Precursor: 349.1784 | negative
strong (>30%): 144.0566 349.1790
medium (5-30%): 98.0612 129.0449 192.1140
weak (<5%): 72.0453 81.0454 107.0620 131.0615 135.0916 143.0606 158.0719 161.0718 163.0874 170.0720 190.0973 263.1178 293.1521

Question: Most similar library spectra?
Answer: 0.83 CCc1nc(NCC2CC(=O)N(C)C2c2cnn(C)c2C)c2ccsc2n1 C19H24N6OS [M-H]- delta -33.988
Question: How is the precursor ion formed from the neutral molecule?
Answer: [M-H]-
Question: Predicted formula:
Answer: C19H22N6O
Question: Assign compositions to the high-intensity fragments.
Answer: 192.1140 C10H14N3O-, 163.0874 C9H11N2O-, 158.0719 C9H8N3-, 144.0566 C8H6N3-, 135.0916 C8H11N2-, 129.0449 C8H5N2-, 98.0612 C5H8NO-
Question: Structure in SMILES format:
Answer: CN1C(=O)CCC(CNc2ccnc3ccncc23)C1c1cnn(C)c1
Question: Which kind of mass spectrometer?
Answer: Bruker timsTOF Pro 2
Question: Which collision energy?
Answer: 40 eV
Question: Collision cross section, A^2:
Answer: 185.6
